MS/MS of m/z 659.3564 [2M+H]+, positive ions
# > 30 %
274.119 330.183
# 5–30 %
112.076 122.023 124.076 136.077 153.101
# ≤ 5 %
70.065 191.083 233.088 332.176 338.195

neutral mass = 329.1739
formula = C18H23N3O3
fragments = 330.183 C18H24N3O3+, 274.119 C14H16N3O3+, 153.101 C8H13N2O+, 124.076 C7H10NO+, 122.023 C6H4NO2+
diagnostic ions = 70.065 = pyrrolinium (proline/pyrrolidine immonium)
smiles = Cc1cc(C2CCCN2C(=O)c2ccc(OCC(C)C)nc2)on1
instrument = Bruker timsTOF Pro 2
collision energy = 20/40/60 eV combined
ccs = 256.5
